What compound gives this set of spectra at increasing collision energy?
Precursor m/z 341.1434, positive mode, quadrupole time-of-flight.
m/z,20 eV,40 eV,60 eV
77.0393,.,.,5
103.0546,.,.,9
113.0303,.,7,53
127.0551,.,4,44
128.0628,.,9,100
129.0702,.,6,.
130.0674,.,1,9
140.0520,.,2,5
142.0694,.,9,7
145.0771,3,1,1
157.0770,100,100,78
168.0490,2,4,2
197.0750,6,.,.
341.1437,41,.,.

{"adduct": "[M+H]+", "formula": "C18H20N4OS", "smiles": "CCCc1nc(C)c(C(=O)NCc2ccc(-c3ccn[nH]3)cc2)s1", "name": "4-methyl-2-propyl-N-{[4-(1H-pyrazol-5-yl)phenyl]methyl}-1,3-thiazole-5-carboxamide"}
